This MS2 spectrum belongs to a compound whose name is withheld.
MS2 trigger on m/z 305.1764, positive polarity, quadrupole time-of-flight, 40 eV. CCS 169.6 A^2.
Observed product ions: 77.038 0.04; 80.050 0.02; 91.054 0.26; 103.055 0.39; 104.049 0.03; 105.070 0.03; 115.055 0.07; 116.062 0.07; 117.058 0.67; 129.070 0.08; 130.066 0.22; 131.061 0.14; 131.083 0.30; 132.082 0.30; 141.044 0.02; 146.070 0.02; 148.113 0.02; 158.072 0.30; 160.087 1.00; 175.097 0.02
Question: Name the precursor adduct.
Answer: [M+H]+
Question: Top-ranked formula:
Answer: C19H20N4
Question: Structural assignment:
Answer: c1cccc(C2(CNCc3c[nH]nc3-c3cccnc3)CC2)c1
